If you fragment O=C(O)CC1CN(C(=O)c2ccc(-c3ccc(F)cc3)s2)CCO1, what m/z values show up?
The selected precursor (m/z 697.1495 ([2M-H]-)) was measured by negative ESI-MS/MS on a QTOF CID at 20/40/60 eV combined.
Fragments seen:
177.018 (56), 221.008 (13), 264.050 (5), 348.071 (100)
